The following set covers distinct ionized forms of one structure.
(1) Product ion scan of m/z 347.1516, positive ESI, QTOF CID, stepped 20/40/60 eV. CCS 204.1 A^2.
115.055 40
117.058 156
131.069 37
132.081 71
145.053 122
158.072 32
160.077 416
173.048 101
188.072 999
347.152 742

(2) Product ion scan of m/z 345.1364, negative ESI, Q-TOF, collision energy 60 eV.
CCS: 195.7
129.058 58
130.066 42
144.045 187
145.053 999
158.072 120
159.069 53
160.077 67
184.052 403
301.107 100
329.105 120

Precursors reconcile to 346.1443 from 347.1516 as [M+H]+, 346.1437 from 345.1364 as [M-H]-.
Give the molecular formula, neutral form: C20H18N4O2. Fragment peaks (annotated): from the [M+H]+ precursor, 188.072 C11H10NO2+; 160.077 C10H10NO+; 132.081 C9H10N+; 117.058 C8H7N+; 115.055 C9H7+. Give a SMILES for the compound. CC1(C)C(=O)Nc2ccc(C(=O)Nc3ccc(-c4cc[nH]n4)cc3)cc21.
